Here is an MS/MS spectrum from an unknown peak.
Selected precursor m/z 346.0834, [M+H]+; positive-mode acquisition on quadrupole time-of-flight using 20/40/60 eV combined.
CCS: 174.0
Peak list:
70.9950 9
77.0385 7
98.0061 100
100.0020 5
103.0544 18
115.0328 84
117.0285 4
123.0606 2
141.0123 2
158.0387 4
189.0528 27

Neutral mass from [M+H]+: 346.0834 - 1.0073 = 345.0761 Da.
Taking C14H14F3N3O2S from the 95 candidates at 10 ppm (+0.7 ppm error, RDBE 8).
Annotated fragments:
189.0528 C9H8F3O+, loss of C5H7N3OS
158.0387 C5H8N3OS+, loss of C9H7F3O
115.0328 C4H7N2S+, loss of C10H8F3NO2
103.0544 C8H7+, loss of C6H8F3N3O2S
98.0061 C4H4NS+, loss of C10H11F3N2O2
77.0385 C6H5+, loss of C8H10F3N3O2S; phenyl
Fragment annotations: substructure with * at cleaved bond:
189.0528 *C(C)c1ccc(OC(F)(F)F)cc1
158.0387 *NC(=O)NCc1cscn1
115.0328 *NCc1cscn1
103.0544 *c1ccc(C(*)C)cc1
Note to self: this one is CC(NC(=O)NCc1cscn1)c1ccc(OC(F)(F)F)cc1, C14H14F3N3O2S.
